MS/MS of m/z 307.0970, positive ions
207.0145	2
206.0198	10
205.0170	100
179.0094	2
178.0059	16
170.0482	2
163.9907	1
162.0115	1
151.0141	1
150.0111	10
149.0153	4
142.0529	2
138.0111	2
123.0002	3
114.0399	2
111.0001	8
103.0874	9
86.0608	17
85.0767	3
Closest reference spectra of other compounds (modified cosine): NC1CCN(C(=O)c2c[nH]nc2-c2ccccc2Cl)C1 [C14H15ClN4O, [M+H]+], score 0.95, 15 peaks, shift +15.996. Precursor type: [M+H]+. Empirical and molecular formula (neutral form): C14H15ClN4O2. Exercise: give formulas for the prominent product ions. 205.0170 C10H6ClN2O+; 111.0001 C6H4Cl+; 103.0874 C4H11N2O+; 86.0608 C4H8NO+; 85.0767 C4H9N2+. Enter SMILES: O=C(NCCCC(N)=O)c1c[nH]nc1-c1cccc(Cl)c1. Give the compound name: 4-{[3-(3-chlorophenyl)-1H-pyrazol-4-yl]formamido}butanamide. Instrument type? Bruker timsTOF Pro 2. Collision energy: 20/40/60 eV combined.
